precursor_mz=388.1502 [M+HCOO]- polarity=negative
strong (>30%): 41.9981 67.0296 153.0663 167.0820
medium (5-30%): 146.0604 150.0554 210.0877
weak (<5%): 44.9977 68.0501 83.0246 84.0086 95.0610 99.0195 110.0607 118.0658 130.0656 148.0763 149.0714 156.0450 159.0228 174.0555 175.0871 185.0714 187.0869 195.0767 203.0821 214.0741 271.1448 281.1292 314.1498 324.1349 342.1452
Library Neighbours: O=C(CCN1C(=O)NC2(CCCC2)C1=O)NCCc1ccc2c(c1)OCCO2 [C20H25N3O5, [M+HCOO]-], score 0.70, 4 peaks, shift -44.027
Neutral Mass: 343.1532
Candidate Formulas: C15H25ClF3NO2 (-1.7 ppm), C18H21N3O4 (-3.5 ppm), C9H23FN7O4P (-3.8 ppm), C15H31Cl2NOS (+4.8 ppm); 26 CHNOPSFCl formulas within 5 ppm
Formula: C18H21N3O4
Rdbe: 10
Instrument: Orbitrap ID-X
Collision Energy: NCE 60
